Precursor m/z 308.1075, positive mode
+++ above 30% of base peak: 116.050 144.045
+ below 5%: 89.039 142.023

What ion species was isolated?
[M+H]+
Exact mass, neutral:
307.0991
What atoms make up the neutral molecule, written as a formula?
C14H17N3O3S
Structure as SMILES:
c12[nH]ccc1cccc2C(=O)N1CCC(CS(N)(=O)=O)C1
What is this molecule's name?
[1-(1H-indole-7-carbonyl)pyrrolidin-3-yl]methanesulfonamide
Instrument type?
Bruker timsTOF Pro 2
Energy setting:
40 eV
Collision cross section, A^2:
164.9
